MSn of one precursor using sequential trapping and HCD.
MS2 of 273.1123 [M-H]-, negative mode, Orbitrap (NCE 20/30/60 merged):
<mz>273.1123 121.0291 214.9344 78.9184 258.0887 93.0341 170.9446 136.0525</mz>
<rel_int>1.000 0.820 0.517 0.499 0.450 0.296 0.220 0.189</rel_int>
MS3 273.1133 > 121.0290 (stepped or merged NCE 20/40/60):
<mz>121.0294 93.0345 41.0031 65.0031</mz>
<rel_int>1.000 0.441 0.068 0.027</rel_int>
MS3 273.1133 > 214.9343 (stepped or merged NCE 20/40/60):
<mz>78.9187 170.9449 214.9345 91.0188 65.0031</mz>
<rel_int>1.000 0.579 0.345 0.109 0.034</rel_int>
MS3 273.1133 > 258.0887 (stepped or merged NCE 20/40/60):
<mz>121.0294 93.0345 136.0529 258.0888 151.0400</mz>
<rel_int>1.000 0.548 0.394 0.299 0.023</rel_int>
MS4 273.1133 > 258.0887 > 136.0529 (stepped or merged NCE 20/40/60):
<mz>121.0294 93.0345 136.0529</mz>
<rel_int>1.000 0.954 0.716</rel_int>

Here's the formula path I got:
C16H17O4- -(C9H12O2)-> C7H5O2-
C16H17O4- -(CH3)-> C15H14O4- -(C7H6O2)-> C8H8O2-
- What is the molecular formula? C16H18O4
- Which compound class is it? Stilbenes
- Top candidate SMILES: c1c(O)cc(CCc2ccc(OC)c(O)c2)cc1OC
- What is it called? Gigantol
- Producing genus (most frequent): Dendrobium
